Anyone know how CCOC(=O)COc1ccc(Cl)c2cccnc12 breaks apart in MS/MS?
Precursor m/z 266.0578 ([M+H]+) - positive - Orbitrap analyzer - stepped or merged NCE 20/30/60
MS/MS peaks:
127.042 2
151.018 20
162.011 9
163.018 3
164.026 4
179.013 59
180.021 11
192.021 100
220.016 20
238.027 7
266.058 35
